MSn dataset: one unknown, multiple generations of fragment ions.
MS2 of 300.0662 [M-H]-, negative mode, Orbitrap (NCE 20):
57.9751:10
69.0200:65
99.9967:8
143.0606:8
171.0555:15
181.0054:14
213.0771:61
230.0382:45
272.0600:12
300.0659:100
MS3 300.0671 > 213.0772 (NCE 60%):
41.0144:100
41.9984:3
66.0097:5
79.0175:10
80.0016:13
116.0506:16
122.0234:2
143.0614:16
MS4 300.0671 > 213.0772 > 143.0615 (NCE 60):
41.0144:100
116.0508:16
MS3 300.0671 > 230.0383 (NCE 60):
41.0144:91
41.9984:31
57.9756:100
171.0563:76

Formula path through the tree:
C12H10N7OS- -(CH2N4)-> C11H8N3OS-
- Proposed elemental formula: C12H11N7OS
- Canonical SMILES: O=C(Nc1nncs1)C(Cc1ccccc1)n1cnnn1
